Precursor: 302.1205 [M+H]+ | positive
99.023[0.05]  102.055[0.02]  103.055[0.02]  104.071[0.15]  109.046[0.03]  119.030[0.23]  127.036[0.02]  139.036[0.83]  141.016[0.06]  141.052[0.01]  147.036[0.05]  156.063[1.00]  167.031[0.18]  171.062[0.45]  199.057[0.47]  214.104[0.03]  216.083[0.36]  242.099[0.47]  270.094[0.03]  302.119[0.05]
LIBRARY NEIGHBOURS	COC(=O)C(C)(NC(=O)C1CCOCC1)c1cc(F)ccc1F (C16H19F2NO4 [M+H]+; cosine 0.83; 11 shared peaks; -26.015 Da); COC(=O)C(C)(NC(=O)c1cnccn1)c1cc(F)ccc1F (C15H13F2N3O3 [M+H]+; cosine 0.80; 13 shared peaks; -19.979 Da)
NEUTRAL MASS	301.1126
FORMULA	C14H17F2NO4
PRECURSOR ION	C14H18F2NO4+
SMILES	COC(=O)C(C)(NC(=O)C(C)OC)c1cc(F)ccc1F
INSTRUMENT	Bruker timsTOF Pro 2
COLLISION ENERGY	20/40/60 eV combined
CCS	160.1
